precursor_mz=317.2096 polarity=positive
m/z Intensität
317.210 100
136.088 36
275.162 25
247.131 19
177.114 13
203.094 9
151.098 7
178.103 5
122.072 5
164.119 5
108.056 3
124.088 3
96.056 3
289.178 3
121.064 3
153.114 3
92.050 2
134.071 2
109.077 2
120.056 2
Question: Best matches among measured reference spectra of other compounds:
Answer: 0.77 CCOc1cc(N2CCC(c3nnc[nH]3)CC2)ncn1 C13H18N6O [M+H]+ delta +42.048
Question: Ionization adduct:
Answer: [M+H]+
Question: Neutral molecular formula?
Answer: C16H24N6O
Question: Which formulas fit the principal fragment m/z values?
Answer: 275.162 C13H19N6O+, 247.131 C11H15N6O+, 136.088 C7H10N3+
Question: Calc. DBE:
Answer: 8
Question: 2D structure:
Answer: CCOc1cc(N2CCCC(c3nncn3C(C)C)C2)ncn1
Question: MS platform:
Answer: Bruker timsTOF Pro 2
Question: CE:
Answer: stepped 20/40/60 eV
